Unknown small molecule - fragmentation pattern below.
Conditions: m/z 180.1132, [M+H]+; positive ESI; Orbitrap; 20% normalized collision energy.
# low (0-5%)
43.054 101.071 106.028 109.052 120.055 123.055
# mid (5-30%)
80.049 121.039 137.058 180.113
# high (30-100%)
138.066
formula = C9H13N3O
class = Organoheterocyclic compounds > Pyridines and derivatives > Pyridinecarboxylic acids and derivatives
smiles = CC(C)NNC(=O)c1ccncc1
name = iproniazid
